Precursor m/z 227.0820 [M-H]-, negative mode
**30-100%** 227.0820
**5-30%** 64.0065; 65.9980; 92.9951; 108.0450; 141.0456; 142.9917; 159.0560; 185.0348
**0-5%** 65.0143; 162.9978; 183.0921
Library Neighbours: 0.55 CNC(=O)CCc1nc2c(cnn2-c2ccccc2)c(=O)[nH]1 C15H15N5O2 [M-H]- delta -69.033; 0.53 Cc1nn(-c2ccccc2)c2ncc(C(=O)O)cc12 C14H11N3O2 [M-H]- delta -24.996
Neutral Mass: 228.0899
Formula: C13H12N2O2
Smiles: O=C(O)c1cnn(-c2ccccc2)c1C1CC1
Instrument: Orbitrap ID-X, MSn scans merged into one pseudo-MS2
Collision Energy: merged NCE 20/40/45/60
